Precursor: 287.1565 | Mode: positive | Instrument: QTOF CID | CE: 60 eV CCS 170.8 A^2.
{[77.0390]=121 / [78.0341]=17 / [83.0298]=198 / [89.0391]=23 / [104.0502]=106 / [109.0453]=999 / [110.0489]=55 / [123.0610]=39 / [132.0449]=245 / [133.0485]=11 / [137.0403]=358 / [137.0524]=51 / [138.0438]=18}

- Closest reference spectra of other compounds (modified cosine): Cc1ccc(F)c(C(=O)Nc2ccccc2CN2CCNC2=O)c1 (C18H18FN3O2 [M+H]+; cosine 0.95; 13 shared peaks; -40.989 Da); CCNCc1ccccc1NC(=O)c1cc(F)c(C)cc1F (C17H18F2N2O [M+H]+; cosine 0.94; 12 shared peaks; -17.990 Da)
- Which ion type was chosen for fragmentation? [M+H]+
- State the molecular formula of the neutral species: C17H19FN2O
- Contained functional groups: amide; secondary amine; benzene ring; aryl fluoride
- What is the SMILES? CCNCc1ccccc1NC(=O)c1ccc(F)c(C)c1
- What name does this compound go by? N-{2-[(ethylamino)methyl]phenyl}-4-fluoro-3-methylbenzamide
